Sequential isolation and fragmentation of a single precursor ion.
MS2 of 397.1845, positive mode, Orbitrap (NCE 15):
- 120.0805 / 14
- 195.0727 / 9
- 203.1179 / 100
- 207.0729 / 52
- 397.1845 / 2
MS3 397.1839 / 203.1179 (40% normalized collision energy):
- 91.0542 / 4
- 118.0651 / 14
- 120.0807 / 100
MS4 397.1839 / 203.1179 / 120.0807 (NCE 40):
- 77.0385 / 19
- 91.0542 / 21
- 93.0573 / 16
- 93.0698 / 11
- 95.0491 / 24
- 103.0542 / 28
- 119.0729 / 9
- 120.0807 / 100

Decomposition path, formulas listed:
C22H23F2N4O+, minus C10H8F2N2 gives C12H15N2O+, minus C4H5NO gives C8H10N+
Q: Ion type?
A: [M+H]+
Q: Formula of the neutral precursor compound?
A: C22H22F2N4O
Q: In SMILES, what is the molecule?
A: Cn1cc(CNc2cccc(CN3CCCC3=O)c2)c(-c2cc(F)ccc2F)n1
